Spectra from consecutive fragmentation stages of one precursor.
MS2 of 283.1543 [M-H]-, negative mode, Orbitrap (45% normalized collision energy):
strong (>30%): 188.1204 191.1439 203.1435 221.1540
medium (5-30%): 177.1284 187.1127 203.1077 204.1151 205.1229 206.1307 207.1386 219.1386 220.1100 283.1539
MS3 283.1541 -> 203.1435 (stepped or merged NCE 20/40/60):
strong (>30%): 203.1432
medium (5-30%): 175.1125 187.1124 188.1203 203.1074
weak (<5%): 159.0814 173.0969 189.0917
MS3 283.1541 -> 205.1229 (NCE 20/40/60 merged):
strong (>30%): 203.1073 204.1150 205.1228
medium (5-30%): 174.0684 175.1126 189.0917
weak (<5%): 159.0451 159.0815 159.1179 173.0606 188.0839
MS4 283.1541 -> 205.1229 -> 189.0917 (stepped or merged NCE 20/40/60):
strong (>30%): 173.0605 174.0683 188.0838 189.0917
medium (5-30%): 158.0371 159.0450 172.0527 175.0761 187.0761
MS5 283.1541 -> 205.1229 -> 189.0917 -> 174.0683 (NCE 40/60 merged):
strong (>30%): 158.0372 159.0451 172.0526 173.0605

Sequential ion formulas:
C15H23O5- -(CH4O4)-> C14H19O-
C15H23O5- -(C2H6O3)-> C13H17O2- -(CH4)-> C12H13O2- -(CH3)-> C11H10O2-
{"formula": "C15H24O5", "smiles": "OC1C=C(CO)C(O)(C(=O)O)C2(C)CCCC(C)(C)C12"}
